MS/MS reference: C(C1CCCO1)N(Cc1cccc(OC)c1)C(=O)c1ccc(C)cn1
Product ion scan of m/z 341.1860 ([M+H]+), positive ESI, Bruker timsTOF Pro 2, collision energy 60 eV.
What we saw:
[
1) [77.040, 21] = C6H5+
2) [78.048, 18] = C6H6+
3) [91.055, 90] = C7H7+
4) [92.050, 7] = C6H6N+
5) [106.042, 12] = C7H6O+
6) [121.066, 100] = C8H9O+
]
Collision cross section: 184.1
